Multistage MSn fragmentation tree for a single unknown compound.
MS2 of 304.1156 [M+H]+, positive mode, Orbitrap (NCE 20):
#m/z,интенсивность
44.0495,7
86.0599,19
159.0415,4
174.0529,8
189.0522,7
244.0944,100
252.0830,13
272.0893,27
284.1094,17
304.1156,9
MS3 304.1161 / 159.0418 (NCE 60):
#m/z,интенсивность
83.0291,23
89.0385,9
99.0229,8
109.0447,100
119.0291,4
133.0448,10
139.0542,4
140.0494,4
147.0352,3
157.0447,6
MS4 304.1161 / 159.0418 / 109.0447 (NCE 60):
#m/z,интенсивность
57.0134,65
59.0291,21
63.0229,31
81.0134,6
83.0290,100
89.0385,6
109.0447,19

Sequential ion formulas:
C14H17F3NO3+, minus C6H11NO3 gives C8H6F3+, minus CF2 gives C7H6F+
formula: C14H16F3NO3
smiles: COC(C(=O)NC1CC(O)C1)c1ccccc1C(F)(F)F
